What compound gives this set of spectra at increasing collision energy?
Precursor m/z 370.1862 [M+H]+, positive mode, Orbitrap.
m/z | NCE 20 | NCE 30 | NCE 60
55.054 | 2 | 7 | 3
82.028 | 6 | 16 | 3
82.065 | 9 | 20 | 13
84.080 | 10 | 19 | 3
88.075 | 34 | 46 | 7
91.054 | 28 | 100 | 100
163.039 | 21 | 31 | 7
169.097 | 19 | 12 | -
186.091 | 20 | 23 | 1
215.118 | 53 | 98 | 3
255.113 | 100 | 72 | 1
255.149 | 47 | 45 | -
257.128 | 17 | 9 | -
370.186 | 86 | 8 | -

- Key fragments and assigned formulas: 186.091 C12H12NO+; 91.054 C7H7+; 88.075 C4H10NO+; 84.080 C5H10N+; 82.065 C5H8N+; 82.028 C4H4NO+
- Formula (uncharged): C19H23N5O3
- Canonical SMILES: O=C1CC(Cn2cc(C(=O)N3CCOCC3)nn2)CN1Cc1ccccc1
